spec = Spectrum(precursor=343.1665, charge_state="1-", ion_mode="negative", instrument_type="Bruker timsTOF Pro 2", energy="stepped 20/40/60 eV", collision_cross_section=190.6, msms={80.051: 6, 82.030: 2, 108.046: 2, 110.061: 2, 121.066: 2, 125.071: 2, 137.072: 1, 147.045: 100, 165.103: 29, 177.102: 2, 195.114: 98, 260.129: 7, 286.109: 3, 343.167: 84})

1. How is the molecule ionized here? [M-H]-
2. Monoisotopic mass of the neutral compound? 344.1736
3. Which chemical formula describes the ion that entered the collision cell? C19H23N2O4-
4. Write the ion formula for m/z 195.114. C10H15N2O2-
5. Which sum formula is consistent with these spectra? C19H24N2O4
6. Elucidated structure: Cc1ccc(CC(=O)N2C(C(=O)NC3CC3)CC3OCCC32)cc1O
